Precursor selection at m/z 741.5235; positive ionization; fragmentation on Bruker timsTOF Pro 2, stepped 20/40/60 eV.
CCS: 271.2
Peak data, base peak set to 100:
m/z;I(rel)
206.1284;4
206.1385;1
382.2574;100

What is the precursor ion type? [2M+Na]+
How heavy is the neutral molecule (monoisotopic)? 359.2685
Formula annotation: C20H33N5O
Write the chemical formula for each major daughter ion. 382.2574 C20H33N5NaO+, 206.1284 C11H16N3O+
Predicted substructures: tertiary amine, urea, pyridine, piperidine, piperazine
Tentative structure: c1ncccc1CC1CCN(C(=O)NC(C)CN2CCN(C)CC2)CC1
